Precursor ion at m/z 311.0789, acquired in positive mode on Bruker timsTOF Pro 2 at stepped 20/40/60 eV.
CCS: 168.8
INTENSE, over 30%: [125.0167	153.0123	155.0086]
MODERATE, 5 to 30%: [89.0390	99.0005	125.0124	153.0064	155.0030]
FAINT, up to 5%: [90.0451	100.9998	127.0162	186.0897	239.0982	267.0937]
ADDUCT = [M+H]+
NEUTRAL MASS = 310.0720
PRECURSOR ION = C14H16ClN2O4+
FRAGMENTS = 267.0937 C13H16ClN2O2+; 153.0123 C8H6ClO+; 125.0167 C7H6Cl+; 89.0390 C7H5+
NEUTRAL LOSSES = CO2 (carbon dioxide) to 267.0937
DIAGNOSTIC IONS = 125.0167 = chlorobenzyl
FORMULA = C14H15ClN2O4
RDBE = 8
GROUPS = carboxylic acid; amide; benzene ring; piperazine; aryl chloride
SMILES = Cc1cccc(C(=O)N2CCN(C(=O)C(=O)O)CC2)c1Cl
